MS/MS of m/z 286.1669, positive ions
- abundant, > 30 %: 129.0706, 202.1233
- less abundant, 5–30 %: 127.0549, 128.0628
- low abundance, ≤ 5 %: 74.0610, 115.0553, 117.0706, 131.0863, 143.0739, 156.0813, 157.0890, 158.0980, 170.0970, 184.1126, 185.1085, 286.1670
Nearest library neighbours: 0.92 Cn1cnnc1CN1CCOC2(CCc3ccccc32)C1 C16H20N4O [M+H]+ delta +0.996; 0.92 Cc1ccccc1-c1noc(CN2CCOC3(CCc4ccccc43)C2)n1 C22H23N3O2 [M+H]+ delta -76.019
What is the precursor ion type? [M+H]+
Which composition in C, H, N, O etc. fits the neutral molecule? C15H19N5O
Identify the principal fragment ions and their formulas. 202.1233 C13H16NO+, 158.0980 C11H12N+, 156.0813 C11H10N+, 129.0706 C10H9+, 128.0628 C10H8+, 127.0549 C10H7+
Top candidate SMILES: Cn1nnnc1CN1CCOC2(CCc3ccccc32)C1
MS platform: Bruker timsTOF Pro 2
Collision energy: 20/40/60 eV combined
Collision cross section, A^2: 164.6
